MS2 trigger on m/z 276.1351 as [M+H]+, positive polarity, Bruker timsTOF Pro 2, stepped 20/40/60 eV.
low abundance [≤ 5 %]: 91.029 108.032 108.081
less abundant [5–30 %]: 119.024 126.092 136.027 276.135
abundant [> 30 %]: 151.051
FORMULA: C14H17N3O3
SMILES: C#CC1(O)CCN(C(=O)Nc2ccnc(OC)c2)CC1
NAME: 4-ethynyl-4-hydroxy-N-(2-methoxypyridin-4-yl)piperidine-1-carboxamide
